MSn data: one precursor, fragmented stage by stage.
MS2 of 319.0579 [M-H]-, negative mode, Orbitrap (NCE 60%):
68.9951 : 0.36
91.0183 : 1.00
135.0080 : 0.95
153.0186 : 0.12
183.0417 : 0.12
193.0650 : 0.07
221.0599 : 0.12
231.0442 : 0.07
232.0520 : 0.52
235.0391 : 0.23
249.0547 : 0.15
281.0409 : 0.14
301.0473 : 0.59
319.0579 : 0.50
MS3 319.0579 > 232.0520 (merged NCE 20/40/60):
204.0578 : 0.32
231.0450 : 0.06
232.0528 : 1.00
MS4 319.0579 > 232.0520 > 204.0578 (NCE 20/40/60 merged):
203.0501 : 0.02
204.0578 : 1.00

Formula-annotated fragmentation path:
C17H10F3O3- -(CH2F3O)-> C16H8O2- -(CO)-> C15H8O-
- Chemical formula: C17H11F3O3
- Best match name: 7-hydroxy-3-(2-methylphenyl)-2-(trifluoromethyl)-4H-chromen-4-one
- 2D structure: Cc1ccccc1-c1c(C(F)(F)F)oc2cc(O)ccc2c1=O
